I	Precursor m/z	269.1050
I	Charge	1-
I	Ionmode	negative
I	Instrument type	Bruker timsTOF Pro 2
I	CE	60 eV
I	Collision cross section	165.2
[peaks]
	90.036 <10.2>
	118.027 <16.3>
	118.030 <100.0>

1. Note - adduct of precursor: [M-H]-
2. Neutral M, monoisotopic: 270.1117
3. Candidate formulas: C14H14N4O2 (+2.2 ppm), C10H19FO7 (+2.9 ppm), C13H19ClN2O2 (-4.6 ppm), C10H20ClFN2O3 (-8.8 ppm); 21 CHNOPSFCl formulas within 10 ppm
4. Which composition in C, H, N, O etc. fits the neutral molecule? C14H14N4O2
5. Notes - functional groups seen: amide, nitrile, benzene ring, pyrazole
6. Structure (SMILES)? C(Oc1ccccc1C#N)C(=O)Nc1c(C)n[nH]c1C
